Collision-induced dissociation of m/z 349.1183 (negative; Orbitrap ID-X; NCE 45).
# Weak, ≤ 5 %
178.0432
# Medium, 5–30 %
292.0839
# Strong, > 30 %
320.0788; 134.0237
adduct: [M-H]-
formula: C20H18N2O4
fragments: 320.0788 C18H12N2O4-; 292.0839 C17H12N2O3-
smiles: CCOc1cccc(-c2nc3c(c(=O)[nH]2)Cc2cccc(C)c2O3)c1O
